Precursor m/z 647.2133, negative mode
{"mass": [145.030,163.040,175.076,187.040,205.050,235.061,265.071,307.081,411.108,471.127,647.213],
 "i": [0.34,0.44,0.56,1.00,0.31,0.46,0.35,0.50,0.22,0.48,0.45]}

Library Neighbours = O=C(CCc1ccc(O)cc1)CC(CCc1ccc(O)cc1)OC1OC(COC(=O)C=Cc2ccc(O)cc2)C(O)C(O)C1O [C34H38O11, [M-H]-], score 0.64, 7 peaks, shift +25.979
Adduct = [M-H]-
Formula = C35H36O12
Precursor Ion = C35H35O12-
Fragments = 307.081 C15H15O7-; 187.040 C11H7O3-; 175.076 C11H11O2-
Diagnostic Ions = 163.040 = coumarate
Smiles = CC1CC(OC2OC(COC(=O)C=Cc3ccc(O)cc3)C(OC(=O)C=Cc3ccc(O)cc3)C(O)C2O)Cc2cc(O)cc(O)c21
Name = feroxin B
Instrument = Orbitrap ID-X
Collision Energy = 20% (normalized)
